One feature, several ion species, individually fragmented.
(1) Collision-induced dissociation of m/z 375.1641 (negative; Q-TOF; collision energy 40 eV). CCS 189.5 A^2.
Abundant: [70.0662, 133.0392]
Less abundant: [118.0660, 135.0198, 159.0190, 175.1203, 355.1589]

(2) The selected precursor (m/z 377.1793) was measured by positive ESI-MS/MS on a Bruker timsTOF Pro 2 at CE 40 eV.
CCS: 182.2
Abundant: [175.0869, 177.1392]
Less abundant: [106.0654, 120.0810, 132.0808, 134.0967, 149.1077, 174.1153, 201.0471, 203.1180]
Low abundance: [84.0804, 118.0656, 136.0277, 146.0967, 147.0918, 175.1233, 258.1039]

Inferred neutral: 376.1714 from 375.1641 as [M-H]-, 376.1720 from 377.1793 as [M+H]+
Formula	C19H22F2N4O2
Fragments	from the [M-H]- precursor, 159.0190 C8H3N2O2-, 135.0198 C6H3N2O2-, 133.0392 C7H5N2O-, 118.0660 C8H8N-, 70.0662 C4H8N-
Smiles	C1CCN(c2ccccc2)CCN1C(=O)Nc1cccnc1OCC(F)F
